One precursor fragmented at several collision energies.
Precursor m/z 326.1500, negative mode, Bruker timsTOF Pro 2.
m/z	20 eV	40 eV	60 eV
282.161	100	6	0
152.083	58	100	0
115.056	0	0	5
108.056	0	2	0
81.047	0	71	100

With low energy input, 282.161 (C17H20N3O-) is the prominent product ion; with high energy input, 81.047 (C4H5N2-) is.
Determine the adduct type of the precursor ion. [M-H]-
Fragment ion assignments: 282.161 C17H20N3O-, 152.083 C7H10N3O-, 81.047 C4H5N2-
Assigned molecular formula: C18H21N3O3
Propose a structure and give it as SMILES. Cn1nccc1C(NC(=O)CC1CCc2ccccc2C1)C(=O)O
